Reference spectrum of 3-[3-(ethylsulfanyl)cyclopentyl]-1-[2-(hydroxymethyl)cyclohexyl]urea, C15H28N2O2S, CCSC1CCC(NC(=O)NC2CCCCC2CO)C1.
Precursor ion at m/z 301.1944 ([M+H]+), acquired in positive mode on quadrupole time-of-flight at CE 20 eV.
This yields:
67.054, 2 | 95.086, 11 | 129.073, 12 | 130.123, 95 | 146.100, 100 | 172.078, 2 | 239.176, 4 | 301.195, 17
